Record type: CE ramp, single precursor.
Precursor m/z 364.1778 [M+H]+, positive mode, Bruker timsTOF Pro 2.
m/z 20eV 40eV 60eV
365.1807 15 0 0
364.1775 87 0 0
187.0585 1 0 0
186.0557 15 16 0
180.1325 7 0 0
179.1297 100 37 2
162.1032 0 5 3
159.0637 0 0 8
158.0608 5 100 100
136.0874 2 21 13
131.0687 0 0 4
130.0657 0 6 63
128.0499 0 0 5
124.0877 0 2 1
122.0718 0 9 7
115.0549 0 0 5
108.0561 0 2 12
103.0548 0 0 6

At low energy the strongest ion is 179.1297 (C9H15N4+), but at high energy 158.0608 (C10H8NO+) outgrows it.
What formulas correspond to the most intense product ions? 186.0557 C11H8NO2+; 179.1297 C9H15N4+; 158.0608 C10H8NO+; 136.0874 C7H10N3+; 130.0657 C9H8N+; 108.0561 C5H6N3+. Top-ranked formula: C20H21N5O2. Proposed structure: O=C(Cc1cc2ccccc2[nH]c1=O)N1CCCN(c2cccnn2)CC1.
